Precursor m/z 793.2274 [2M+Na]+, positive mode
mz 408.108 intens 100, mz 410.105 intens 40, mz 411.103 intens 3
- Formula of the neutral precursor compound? C20H20ClN3O3
- Fragmentation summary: 408.108 C20H20ClN3NaO3+
- Instrument: Bruker timsTOF Pro 2
- Which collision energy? 40 eV
- Collision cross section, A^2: 271.8
